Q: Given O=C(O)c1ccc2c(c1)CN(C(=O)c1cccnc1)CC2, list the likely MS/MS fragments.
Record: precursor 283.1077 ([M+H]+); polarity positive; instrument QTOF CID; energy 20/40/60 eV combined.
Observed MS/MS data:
strong (>30%): 265.098 [C16H13N2O2+] 283.108 [C16H15N2O3+] 108.045 [C6H6NO+]
medium (5-30%): 176.071 [C10H10NO2+] 80.050 [C5H6N+] 106.029 [C6H4NO+] 78.035 [C5H4N+] 131.050 [C9H7O+] 115.055 [C9H7+]
weak (<5%): 103.055 [C8H7+] 135.056 [C7H7N2O+] 130.066 [C9H8N+]
